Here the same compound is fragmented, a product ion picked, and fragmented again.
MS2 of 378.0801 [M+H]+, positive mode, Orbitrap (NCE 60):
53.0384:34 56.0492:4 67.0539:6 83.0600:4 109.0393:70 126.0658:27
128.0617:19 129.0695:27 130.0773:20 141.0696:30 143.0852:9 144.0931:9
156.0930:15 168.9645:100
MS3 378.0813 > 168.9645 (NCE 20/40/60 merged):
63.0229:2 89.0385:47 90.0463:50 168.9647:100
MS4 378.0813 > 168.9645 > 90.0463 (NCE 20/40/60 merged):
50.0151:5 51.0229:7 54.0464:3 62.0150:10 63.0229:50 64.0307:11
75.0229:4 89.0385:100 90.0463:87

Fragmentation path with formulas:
C17H21BrN3O2+ -(C10H15N3O2)-> C7H6Br+
Q: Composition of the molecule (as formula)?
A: C17H20BrN3O2
Q: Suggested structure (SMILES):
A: Brc1cccc(C2(CNc3nnc(C4CC4)o3)CCOCC2)c1
